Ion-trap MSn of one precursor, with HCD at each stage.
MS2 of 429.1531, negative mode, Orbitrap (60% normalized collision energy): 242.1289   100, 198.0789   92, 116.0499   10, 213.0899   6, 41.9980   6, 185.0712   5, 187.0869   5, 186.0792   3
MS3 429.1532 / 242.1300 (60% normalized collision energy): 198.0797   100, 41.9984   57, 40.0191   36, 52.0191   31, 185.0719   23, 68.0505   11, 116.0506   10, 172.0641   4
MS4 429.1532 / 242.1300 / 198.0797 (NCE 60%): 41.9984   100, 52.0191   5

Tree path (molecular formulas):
C22H20F3N4O2-, minus C8H4F3NO gives C14H16N3O-, minus C2H6N gives C12H10N2O-
Which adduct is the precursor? [M-H]-
Formula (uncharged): C22H21F3N4O2
Structure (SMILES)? Cc1cccc(C2=NC3(CCN(C(=O)Nc4ccccc4C(F)(F)F)CC3)NC2=O)c1
